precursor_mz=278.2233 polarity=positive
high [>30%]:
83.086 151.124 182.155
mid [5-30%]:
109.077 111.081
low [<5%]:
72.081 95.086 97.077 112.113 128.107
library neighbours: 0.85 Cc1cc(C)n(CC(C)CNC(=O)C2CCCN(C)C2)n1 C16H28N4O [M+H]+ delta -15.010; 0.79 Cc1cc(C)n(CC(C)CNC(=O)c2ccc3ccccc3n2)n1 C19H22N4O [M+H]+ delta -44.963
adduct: [M+H]+
formula: C16H27N3O
precursor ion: C16H28N3O+
groups: amide; pyrazole
smiles: C1CCCCC1C(=O)NCC(C)Cn1nc(C)cc1C
instrument: Bruker timsTOF Pro 2
collision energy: 40 eV
ccs: 170.9
